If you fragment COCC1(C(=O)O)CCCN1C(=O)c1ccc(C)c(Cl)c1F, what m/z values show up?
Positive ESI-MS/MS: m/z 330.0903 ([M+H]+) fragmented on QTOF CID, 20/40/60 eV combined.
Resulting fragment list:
107.0299:70[C7H4F+] 114.0919:102[C6H12NO+] 116.9906:25 143.0065:279[C7H5ClF+] 171.0019:999[C8H5ClFO+] 284.0854:274[C14H16ClFNO2+] 298.0651:436[C14H14ClFNO3+] 330.0914:52[C15H18ClFNO4+]
CCS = 169.3
